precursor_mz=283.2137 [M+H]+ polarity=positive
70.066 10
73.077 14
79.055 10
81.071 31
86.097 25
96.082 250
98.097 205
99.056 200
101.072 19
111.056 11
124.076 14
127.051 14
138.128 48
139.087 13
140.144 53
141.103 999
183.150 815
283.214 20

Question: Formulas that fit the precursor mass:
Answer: C11H27FN4O3 (-1.0 ppm), C14H26N4O2 (+3.0 ppm), C9H27ClN8 (+6.0 ppm), C9H24F2N8 (-9.8 ppm)
Question: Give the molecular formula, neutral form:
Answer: C14H26N4O2
Question: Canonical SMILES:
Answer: CC(C)N1CCCC(CNC(=O)N2CCNC(=O)C2)C1
Question: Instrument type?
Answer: Bruker timsTOF Pro 2
Question: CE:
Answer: 40 eV
Question: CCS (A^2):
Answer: 164.1
